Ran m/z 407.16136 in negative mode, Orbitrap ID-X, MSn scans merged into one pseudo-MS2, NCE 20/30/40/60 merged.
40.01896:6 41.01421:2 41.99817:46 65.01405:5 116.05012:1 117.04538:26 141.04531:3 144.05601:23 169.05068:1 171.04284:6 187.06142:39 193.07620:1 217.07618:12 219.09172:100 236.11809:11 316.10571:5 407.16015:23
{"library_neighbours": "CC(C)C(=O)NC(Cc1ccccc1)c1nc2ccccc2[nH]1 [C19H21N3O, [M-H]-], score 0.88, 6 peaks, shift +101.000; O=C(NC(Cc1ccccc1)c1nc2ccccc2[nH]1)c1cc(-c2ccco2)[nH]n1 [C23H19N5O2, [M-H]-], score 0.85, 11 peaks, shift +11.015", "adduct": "[M-H]-", "candidate_formulas": "C15H25F5N2O5 (+0.7 ppm), C24H20N6O (-3.0 ppm), C10H29ClN8O5S (+4.0 ppm); 71 CHNOPSFCl formulas within 5 ppm", "formula": "C24H20N6O", "fragments": "236.11809 C15H14N3-; 219.09172 C15H11N2-; 217.07618 C15H9N2-; 187.06142 C9H7N4O-; 144.05601 C8H6N3-; 117.04538 C7H5N2-; 65.01405 C3HN2-; 41.99817 CNO-", "diagnostic_ions": "41.99817 = cyanate", "smiles": "O=C(NC(Cc1ccccc1)c1nc2ccccc2[nH]1)c1cc(-c2ccccn2)n[nH]1"}
